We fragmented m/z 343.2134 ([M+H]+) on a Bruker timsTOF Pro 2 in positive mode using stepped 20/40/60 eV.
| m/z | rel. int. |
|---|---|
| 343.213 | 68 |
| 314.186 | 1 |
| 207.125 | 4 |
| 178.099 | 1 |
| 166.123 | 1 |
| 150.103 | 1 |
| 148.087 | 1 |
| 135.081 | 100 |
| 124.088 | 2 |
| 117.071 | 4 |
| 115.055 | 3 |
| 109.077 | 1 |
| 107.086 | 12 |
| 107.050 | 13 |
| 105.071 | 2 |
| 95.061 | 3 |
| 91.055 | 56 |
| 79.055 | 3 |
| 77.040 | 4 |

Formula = C19H26N4O2
Smiles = C1(c2cnn(C)c2)CNCC1C(=O)N(C)Cc1ccccc1OCC
